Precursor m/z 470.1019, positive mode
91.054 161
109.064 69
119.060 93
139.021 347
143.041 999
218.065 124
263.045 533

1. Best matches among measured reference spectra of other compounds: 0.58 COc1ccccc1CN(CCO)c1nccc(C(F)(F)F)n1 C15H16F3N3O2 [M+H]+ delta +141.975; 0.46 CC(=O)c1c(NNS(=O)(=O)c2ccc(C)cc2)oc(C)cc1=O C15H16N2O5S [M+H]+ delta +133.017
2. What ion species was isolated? [M+NH4]+
3. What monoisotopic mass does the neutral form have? 452.0676
4. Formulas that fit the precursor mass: C20H18F2N2O4S2 (+1.0 ppm), C15H22ClN4O6PS (-1.2 ppm), C11H18F6N2O8S (-1.6 ppm), C23H17F5S2 (-2.5 ppm), C12H22FN2O11PS (+3.3 ppm); 199 CHNOPSFCl formulas within 5 ppm
5. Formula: C20H18F2N2O4S2
6. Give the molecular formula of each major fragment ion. 143.041 C6H5F2N2+; 91.054 C7H7+
7. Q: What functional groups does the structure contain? aniline nitrogen, sulfonamide, benzene ring, aryl fluoride
8. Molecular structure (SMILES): Cc1ccc(S(=O)(=O)Nc2cc(F)c(F)cc2NS(=O)(=O)c2ccc(C)cc2)cc1
9. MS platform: Orbitrap ID-X
10. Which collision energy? 60% (normalized)
